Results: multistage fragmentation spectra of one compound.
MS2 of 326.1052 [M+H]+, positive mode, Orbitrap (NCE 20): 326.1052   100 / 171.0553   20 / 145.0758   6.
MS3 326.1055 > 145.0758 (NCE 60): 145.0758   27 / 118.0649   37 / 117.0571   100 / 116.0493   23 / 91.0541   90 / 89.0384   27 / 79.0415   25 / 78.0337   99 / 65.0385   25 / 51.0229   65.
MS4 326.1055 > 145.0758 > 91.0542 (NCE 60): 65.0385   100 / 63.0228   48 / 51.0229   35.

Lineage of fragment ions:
C18H17ClN3O+ -(C9H8ClNO)-> C9H9N2+ -(C2H2N2)-> C7H7+
Neutral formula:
C18H16ClN3O
Connectivity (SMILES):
O=C(NCCc1ccc(Cl)cc1)c1cccn1-c1cccnc1
So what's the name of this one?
N-[2-(4-CHLOROPHENYL)ETHYL]-1-(PYRIDIN-3-YL)-1H-PYRROLE-2-CARBOXAMIDE
